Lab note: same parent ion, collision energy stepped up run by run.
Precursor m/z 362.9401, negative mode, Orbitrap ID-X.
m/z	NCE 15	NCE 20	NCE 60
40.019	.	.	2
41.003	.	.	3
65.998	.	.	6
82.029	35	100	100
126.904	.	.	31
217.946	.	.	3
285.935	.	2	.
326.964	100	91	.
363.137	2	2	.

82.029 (C4H4NO-) becomes the base peak at high energy, while 326.964 (C11H8IN2O2-) holds that role at low energy.
Adduct: [M+Cl]-
Formula: C11H9IN2O2
Smiles: Cc1oncc1C(=O)Nc1ccc(I)cc1
